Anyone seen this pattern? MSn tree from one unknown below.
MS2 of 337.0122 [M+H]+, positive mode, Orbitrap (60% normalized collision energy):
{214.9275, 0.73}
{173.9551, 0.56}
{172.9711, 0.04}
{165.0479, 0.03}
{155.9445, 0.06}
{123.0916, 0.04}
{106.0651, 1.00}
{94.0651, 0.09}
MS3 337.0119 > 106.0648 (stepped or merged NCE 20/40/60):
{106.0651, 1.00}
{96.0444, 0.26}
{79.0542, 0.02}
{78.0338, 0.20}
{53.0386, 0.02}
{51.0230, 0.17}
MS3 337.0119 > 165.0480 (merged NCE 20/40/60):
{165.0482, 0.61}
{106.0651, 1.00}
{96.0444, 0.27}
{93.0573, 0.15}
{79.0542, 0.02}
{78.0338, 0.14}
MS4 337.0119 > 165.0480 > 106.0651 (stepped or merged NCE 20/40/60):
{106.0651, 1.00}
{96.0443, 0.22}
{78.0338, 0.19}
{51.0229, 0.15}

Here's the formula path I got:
C13H14BrN4S+ -(C6H6BrN3S)-> C7H8N+
C13H14BrN4S+ -(C5H5BrN2)-> C8H9N2S+ -(CHNS)-> C7H8N+
1. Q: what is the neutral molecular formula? C13H13BrN4S
2. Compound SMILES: SC(=NCCc1ccccn1)Nc1ccc(Br)cn1
